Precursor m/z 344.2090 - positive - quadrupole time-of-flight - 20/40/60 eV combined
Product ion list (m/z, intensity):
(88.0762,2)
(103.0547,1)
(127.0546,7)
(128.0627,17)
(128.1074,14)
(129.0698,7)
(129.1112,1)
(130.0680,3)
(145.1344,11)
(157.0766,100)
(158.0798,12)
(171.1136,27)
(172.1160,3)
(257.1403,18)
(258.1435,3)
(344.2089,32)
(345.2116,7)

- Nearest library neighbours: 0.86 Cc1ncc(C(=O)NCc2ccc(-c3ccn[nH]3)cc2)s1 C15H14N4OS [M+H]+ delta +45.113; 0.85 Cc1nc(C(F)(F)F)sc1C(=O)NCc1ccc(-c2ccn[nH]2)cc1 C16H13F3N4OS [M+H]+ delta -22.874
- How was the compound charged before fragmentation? [M+H]+
- Which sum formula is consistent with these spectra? C18H25N5O2
- Loss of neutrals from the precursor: C4H9NO (morpholine) to 257.1403
- Substructures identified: tertiary amine; urea; benzene ring; morpholine; pyrazole
- Report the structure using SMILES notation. CC(CNC(=O)NCc1ccc(-c2ccn[nH]2)cc1)N1CCOCC1
- What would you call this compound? 1-[2-(morpholin-4-yl)propyl]-3-{[4-(1H-pyrazol-5-yl)phenyl]methyl}urea
